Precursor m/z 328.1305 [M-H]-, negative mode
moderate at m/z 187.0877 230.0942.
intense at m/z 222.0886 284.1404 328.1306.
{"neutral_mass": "329.1376", "candidate_formulas": "C17H19N3O4 (+0.7 ppm), C10H16FN9O3 (+5.4 ppm), C9H20FN5O7 (+9.4 ppm); 48 CHNOPSFCl formulas within 10 ppm", "formula": "C17H19N3O4", "fragments": "284.1404 C16H18N3O2-; 230.0942 C12H12N3O2-; 222.0886 C10H12N3O3-; 187.0877 C11H11N2O-", "neutral_losses": "CO2 (carbon dioxide) to 284.1404", "smiles": "COc1ccc(Cn2cc(C(=O)N3CCC(C(=O)O)C3)cn2)cc1", "instrument": "Bruker timsTOF Pro 2", "collision_energy": "20 eV", "ccs": "177.6"}
